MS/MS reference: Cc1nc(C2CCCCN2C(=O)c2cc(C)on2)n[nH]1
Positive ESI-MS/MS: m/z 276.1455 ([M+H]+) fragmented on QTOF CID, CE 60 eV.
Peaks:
tall: 110.0245,134.0719 | medium: 96.0561,97.0643,110.0720,122.0718,123.0794,136.0876
CCS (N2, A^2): 165.1
